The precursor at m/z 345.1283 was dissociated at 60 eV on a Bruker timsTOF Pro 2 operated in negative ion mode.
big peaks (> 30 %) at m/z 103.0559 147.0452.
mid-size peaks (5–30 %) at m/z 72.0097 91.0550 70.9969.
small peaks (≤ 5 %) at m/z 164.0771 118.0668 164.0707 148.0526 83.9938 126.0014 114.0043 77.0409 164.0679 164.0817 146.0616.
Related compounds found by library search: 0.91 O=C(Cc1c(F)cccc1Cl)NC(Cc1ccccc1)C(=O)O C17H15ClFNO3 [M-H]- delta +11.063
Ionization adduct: [M-H]-
What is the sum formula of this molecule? C18H22N2O3S
Structural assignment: CC(C)(C)c1nc(CC(=O)NC(Cc2ccccc2)C(=O)O)cs1
